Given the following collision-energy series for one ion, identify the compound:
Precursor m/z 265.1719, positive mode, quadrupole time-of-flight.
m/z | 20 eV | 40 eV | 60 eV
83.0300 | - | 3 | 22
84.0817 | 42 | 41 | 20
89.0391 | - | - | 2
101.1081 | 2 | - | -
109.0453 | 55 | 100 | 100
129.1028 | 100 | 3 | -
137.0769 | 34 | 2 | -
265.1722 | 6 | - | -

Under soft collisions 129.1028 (C6H13N2O+) leads; under hard collisions 109.0453 (C7H6F+) leads.
1. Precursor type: [M+H]+
2. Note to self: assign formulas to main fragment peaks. 137.0769 C9H10F+, 129.1028 C6H13N2O+, 109.0453 C7H6F+, 84.0817 C5H10N+
3. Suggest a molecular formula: C15H21FN2O
4. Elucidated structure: CCC(NC1CCCCNC1=O)c1ccccc1F
